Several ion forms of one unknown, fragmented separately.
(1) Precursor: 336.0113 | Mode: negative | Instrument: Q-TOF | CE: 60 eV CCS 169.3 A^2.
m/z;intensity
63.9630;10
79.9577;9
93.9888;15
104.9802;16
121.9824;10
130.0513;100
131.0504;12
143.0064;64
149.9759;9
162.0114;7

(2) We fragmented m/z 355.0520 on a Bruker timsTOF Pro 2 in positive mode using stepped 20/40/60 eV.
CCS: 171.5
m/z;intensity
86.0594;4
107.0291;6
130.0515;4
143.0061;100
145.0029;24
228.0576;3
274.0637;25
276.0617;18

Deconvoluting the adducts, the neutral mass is 337.0186 from 336.0113 as [M-H]-; 337.0182 from 355.0520 as [M+NH4]+.
Q: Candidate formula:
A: C12H13ClFNO5S
Q: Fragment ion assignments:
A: from the [M-H]- precursor, 143.0064 C7H5ClF-; 130.0513 C5H8NO3-; 79.9577 O3S-; 63.9630 O2S-
Q: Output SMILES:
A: O=C(O)C1COCCN1S(=O)(=O)Cc1c(F)cccc1Cl
